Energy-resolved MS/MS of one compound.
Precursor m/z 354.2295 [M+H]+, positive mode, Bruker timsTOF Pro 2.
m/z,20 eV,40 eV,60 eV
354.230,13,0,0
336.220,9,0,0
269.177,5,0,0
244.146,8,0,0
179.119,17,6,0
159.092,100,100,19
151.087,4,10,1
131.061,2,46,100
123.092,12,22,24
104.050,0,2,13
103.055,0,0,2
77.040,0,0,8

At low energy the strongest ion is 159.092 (C10H11N2+), but at high energy 131.061 (C8H7N2+) outgrows it.
FORMULA: C20H27N5O
SMILES: c1cccc2c(CNC3CCOC3c3c(C)nn(C)c3C)nn(CC)c12
NAME: (2R,3S)-N-[(1-ethyl-1H-indazol-3-yl)methyl]-2-(1,3,5-trimethyl-1H-pyrazol-4-yl)oxolan-3-amine
